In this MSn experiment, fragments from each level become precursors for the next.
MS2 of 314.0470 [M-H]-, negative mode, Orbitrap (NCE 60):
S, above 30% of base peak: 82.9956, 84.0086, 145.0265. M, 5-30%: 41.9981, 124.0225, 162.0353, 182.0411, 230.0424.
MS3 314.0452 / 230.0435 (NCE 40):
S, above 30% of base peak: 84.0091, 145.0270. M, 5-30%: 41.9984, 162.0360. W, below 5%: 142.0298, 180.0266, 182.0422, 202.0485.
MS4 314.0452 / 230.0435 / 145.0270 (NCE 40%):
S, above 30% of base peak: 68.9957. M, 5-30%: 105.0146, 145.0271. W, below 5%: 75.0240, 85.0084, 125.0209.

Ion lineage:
C14H11F3NO2S-, minus C4H4S gives C10H7F3NO2-, minus C3H3NO2 gives C7H4F3-
MolecularFormula:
C14H12F3NO2S
Propose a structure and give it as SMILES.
O=C(NCC(O)c1cccs1)c1cccc(C(F)(F)F)c1
